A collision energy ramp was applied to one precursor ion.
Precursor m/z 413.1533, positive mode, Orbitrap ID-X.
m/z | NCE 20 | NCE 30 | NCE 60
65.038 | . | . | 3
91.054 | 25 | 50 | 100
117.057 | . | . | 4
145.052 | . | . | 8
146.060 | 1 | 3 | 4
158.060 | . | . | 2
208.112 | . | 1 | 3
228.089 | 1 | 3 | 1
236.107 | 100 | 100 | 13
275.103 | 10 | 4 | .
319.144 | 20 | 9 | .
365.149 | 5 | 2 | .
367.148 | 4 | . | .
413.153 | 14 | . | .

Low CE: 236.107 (C16H14NO+) most intense. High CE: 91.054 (C7H7+) most intense.
What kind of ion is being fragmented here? [M+H]+
Provide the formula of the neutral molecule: C22H24N2O4S
What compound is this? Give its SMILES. CSCCC(NC(=O)Cn1ccc2cc(OCc3ccccc3)ccc21)C(=O)O
